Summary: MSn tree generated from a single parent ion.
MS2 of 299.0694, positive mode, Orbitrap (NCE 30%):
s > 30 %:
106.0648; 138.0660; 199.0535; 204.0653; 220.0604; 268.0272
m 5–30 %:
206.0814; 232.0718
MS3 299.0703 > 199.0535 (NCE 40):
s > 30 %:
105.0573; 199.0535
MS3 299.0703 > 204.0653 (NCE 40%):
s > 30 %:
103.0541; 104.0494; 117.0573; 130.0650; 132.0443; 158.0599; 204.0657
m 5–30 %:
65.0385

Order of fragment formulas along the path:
C12H15N2O5S+ -(C4H4O3)-> C8H11N2O2S+
C12H15N2O5S+ -(CH5NO2S)-> C11H10NO3+
Adduct	[M+H]+
Formula	C12H14N2O5S
Smiles	CNS(=O)(=O)c1ccc(N2CC(C(=O)O)CC2=O)cc1
